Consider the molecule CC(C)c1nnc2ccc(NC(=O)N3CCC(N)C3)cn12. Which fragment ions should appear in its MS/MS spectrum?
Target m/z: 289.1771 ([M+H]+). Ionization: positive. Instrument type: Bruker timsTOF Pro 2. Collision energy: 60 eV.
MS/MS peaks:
**MAJOR [over 30%]** 79.0293 [C4H3N2+], 106.0406, 107.0244, 134.0354
**MODERATE [5 to 30%]** 85.0397 [C3H5N2O+], 187.0632 [C9H7N4O+], 203.0937 [C10H11N4O+]
**MINOR [up to 5%]** 119.0261
